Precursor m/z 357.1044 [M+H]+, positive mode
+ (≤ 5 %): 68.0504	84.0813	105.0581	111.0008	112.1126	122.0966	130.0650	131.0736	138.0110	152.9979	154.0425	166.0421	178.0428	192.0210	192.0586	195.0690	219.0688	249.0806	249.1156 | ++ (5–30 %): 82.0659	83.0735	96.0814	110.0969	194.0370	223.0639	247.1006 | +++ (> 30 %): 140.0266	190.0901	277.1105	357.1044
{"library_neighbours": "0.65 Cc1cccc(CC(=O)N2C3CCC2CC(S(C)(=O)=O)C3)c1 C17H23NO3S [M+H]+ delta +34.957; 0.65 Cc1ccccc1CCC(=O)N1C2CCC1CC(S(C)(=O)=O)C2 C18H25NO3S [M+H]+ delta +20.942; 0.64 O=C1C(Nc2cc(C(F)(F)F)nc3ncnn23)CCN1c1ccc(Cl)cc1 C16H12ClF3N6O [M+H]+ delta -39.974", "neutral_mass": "356.0961", "candidate_formulas": "C16H21ClN2O3S (+2.8 ppm), C14H14F6N2O2 (+3.3 ppm), C11H21FN4O4S2 (-4.8 ppm), C10H19F2N6O2PS (-6.9 ppm), C11H19ClF2N6OS (-7.4 ppm); 113 CHNOPSFCl formulas within 10 ppm", "formula": "C16H21ClN2O3S", "groups": "lactam; sulfone; tertiary amine; benzene ring; piperidine; aryl chloride", "name": "1-(3-chlorophenyl)-3-(3-methanesulfonylpiperidin-1-yl)pyrrolidin-2-one", "smiles": "CS(=O)(=O)C1CCCN(C2CCN(c3cccc(Cl)c3)C2=O)C1", "instrument": "Bruker timsTOF Pro 2", "collision_energy": "stepped 20/40/60 eV", "ccs": "184.6"}
